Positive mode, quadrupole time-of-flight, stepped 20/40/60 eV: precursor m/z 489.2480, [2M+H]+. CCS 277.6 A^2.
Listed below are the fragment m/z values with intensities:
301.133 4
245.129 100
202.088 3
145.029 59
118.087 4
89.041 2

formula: C14H16N2O2
smiles: CC1CN(C(=O)c2coc3ccccc23)CCN1
